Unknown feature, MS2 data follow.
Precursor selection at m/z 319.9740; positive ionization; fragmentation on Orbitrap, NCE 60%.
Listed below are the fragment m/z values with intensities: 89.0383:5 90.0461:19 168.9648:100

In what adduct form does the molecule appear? [M+H]+
Precursor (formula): C14H11BrNOS+
Exercise: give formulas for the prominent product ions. 168.9648 C7H6Br+; 90.0461 C7H6+; 89.0383 C7H5+
Proposed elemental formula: C14H10BrNOS
Canonical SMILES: Brc1ccc(CSc2nc3ccccc3o2)cc1
